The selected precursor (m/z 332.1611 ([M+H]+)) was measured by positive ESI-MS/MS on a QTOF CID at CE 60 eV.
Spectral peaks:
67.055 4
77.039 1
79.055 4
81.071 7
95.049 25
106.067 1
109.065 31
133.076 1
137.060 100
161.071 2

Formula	C17H21N3O4
Smiles	Cc1oc(C)c(C(=O)N2CCCCC2c2[nH]ncc2C(=O)O)c1C
